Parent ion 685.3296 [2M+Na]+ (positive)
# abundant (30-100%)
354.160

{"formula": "C18H22FN3O2", "precursor_ion": "C36H44F2N6NaO4+", "instrument": "Bruker timsTOF Pro 2", "collision_energy": "20 eV", "ccs": "272.7"}
